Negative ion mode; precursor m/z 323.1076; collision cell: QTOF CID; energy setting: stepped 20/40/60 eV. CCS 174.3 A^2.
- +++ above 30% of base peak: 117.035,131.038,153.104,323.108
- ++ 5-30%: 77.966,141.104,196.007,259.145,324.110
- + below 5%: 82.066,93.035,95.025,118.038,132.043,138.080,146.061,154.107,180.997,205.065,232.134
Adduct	[M-H]-
Neutral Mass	324.1144
Precursor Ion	C15H19N2O4S-
Fragments	196.007 C8H6NO3S-, 180.997 C8H5O3S-, 141.104 C7H13N2O-, 117.035 C8H5O-, 77.966 NO2S-
Formula	C15H20N2O4S
Rdbe	7
Groups	amide; sulfonamide; benzene ring; furan
Smiles	CNC(=O)C(CC(C)C)NS(=O)(=O)c1cc2ccccc2o1
